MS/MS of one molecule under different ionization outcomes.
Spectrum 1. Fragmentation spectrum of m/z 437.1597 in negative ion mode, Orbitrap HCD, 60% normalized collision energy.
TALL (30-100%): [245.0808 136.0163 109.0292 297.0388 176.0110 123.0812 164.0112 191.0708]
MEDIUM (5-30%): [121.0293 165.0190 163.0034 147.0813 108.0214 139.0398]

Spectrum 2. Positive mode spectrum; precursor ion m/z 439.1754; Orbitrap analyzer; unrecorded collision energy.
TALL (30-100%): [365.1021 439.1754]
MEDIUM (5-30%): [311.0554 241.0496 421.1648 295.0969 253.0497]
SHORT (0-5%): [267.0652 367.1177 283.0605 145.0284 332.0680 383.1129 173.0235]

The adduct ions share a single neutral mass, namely 438.1670 from 437.1597 as [M-H]-; 438.1681 from 439.1754 as [M+H]+.
Q: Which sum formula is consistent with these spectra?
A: C25H26O7
Q: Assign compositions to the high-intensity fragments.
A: from the [M-H]- precursor, 297.0388 C16H9O6-, 245.0808 C14H13O4-, 109.0292 C6H5O2-, 108.0214 C6H4O2-
Q: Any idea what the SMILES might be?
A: C=C(C)C(O)Cc1c(O)cc(O)c2c(=O)c(CC=C(C)C)c(-c3ccc(O)cc3O)oc12
